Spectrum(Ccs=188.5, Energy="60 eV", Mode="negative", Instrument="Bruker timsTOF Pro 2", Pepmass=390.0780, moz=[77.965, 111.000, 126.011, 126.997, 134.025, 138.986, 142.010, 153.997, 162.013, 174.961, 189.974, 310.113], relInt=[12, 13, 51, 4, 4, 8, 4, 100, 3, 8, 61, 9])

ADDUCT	[M-H]-
PRECURSOR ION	C16H21ClNO6S-
FRAGMENTS	310.113 C15H20NO4S-; 189.974 C6H5ClNO2S-; 174.961 C6H4ClO2S-; 153.997 C6H4NO2S-; 138.986 C6H3O2S-; 126.997 C6H4ClO-; 111.000 C6H4Cl-; 77.965 NO2S-
FORMULA	C16H22ClNO6S
SMILES	CC(C)(CNS(=O)(=O)c1ccc(C(=O)O)c(Cl)c1)C1(O)CCOCC1
